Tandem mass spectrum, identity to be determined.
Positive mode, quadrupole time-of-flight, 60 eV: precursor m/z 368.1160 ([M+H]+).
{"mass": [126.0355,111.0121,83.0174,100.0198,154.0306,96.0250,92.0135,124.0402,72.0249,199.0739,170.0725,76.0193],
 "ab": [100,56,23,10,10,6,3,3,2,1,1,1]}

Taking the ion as [M+H]+, the neutral mass is 368.1160 - 1.0073 = 367.1087 Da.
The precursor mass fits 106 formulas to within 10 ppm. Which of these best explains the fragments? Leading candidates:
C13H17F4N5OS -0.7 ppm, 100%
C12H20Cl2FN7O -0.9 ppm, 100%
C15H15F2N5O4 -1.3 ppm, 100%
C18H14FN5O3 +1.8 ppm, 100%
C18H14FN5O3 and C15H15F2N5O4 tie on the fragments. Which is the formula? C18H14FN5O3 (+1.8 ppm, RDBE 14).
Observed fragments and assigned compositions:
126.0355 C6H5FNO+, loss of C12H10N4O2
96.0250 C5H3FN+, loss of C13H12N4O3
83.0174 C4H2FN+, loss of C14H13N4O3
Substructure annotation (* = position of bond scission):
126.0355 *c1cc(OC)cnc1F
96.0250 *c1cnc(F)c(*)c1
Output: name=1-{3-[5-(2-fluoro-5-methoxypyridin-3-yl)-1,2,4-oxadiazol-3-yl]phenyl}-5-methyl-2,3-dihydro-1H-imidazol-2-one; formula=C18H14FN5O3; smiles=COc1cnc(F)c(-c2nc(-c3cccc(-n4c(C)c[nH]c4=O)c3)no2)c1
